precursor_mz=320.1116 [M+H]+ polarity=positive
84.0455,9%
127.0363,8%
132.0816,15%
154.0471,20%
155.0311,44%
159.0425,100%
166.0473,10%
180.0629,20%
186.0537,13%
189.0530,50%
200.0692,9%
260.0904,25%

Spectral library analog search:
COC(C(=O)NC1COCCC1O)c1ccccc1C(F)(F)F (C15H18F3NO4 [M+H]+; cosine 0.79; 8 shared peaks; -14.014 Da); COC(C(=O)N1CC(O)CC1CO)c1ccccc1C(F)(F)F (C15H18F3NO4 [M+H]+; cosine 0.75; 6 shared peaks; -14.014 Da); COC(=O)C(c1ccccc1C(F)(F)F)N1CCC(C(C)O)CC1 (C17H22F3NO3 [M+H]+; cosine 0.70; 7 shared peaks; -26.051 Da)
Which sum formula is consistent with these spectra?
C14H16F3NO4
Give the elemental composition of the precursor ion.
C14H17F3NO4+
Report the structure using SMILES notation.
COC(C(=O)NC1COCC1O)c1ccccc1C(F)(F)F
Instrument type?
Bruker timsTOF Pro 2
Which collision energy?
40 eV
Collision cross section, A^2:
162.3
